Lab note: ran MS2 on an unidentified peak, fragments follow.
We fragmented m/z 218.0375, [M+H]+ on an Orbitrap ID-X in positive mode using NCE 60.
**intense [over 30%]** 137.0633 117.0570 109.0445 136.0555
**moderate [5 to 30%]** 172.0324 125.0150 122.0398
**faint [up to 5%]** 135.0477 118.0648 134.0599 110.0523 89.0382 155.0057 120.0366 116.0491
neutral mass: 217.0306
precursor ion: C9H10ClFNO2+
fragments: 172.0324 C8H8ClFN+; 137.0633 C8H8FN+; 136.0555 C8H7FN+; 135.0477 C8H6FN+; 125.0150 C7H6Cl+; 118.0648 C8H8N+; 117.0570 C8H7N+; 109.0445 C7H6F+
neutral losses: CH2O2 (formic acid (or H2O + CO)) to 172.0324
diagnostic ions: 125.0150 = chlorobenzyl; 109.0445 = fluorobenzyl
formula: C9H9ClFNO2
rdbe: 5
groups: carboxylic acid, primary amine, benzene ring, aryl fluoride, aryl chloride
name: 2-CHLORO-6-FLUORO-DL-PHENYLALANINE
smiles: c1cc(F)c(CC(N)C(=O)O)c(Cl)c1
